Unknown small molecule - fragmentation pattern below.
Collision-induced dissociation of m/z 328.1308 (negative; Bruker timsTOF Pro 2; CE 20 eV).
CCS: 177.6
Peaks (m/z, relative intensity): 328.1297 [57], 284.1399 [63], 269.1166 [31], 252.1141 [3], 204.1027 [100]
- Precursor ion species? [M-H]-
- Molecular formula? C17H19N3O4
- Tentative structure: COc1cc(C2(C(=O)Nc3ccn(CC(=O)O)n3)CC2)ccc1C
